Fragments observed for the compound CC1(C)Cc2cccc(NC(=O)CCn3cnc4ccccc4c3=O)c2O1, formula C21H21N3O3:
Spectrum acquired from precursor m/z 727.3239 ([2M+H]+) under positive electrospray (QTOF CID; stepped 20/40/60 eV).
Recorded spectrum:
**High, 30-100%** 201.066 [C11H9N2O2+],364.167 [C21H22N3O3+]
**Mid, 5-30%** 147.056 [C8H7N2O+],218.119 [C13H16NO2+]
**Low, 0-5%** 164.107 [C10H14NO+],200.107 [C13H14NO+]
Ion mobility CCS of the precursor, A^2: 259.4
